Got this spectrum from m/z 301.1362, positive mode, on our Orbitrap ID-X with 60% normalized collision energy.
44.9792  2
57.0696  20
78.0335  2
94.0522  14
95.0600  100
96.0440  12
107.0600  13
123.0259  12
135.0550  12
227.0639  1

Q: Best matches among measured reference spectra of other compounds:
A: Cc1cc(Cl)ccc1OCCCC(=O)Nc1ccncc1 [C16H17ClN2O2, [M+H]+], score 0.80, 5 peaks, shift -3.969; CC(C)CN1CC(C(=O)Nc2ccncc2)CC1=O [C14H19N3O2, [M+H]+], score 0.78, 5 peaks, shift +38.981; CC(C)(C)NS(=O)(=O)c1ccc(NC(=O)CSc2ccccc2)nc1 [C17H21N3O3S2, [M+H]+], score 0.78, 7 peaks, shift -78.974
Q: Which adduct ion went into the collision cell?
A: [M+H]+
Q: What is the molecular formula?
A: C17H20N2OS
Q: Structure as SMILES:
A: c1cccnc1NC(=O)CSc1ccc(C(C)(C)C)cc1
